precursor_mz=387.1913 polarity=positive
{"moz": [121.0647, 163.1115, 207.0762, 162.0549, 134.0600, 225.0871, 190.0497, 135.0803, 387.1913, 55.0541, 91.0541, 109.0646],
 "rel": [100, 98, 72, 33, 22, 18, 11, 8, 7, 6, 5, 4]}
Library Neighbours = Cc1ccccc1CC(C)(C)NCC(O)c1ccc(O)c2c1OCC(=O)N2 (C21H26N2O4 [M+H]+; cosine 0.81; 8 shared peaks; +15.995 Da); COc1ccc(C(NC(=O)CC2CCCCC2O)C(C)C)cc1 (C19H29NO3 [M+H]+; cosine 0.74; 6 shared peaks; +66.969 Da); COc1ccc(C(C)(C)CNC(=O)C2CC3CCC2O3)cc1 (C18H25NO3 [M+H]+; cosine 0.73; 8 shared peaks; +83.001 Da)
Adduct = [M+H]+
Neutral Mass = 386.1842
Formula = C21H26N2O5
Diagnostic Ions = 121.0647 = methoxybenzyl, 91.0541 = benzyl/tropylium
Smiles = COc1ccc(CC(C)(C)NCC(O)c2cc(O)cc3c2OCC(=O)N3)cc1
Name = Olodaterol
Instrument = Orbitrap ID-X
Collision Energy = NCE 20/30/60 merged
